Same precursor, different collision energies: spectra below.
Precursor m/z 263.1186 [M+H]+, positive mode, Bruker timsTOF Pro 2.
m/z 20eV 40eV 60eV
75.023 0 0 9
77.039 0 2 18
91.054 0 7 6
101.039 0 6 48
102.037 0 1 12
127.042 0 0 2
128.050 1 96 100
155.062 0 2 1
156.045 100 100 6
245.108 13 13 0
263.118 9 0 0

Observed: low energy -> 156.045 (C10H6NO+) base peak; high energy -> 128.050 (C9H6N+) base peak.
FRAGMENTS	245.108 C17H13N2+; 156.045 C10H6NO+; 128.050 C9H6N+; 77.039 C6H5+
FORMULA	C17H14N2O
SMILES	Cc1ccc(NC(=O)c2cccc3cccnc23)cc1
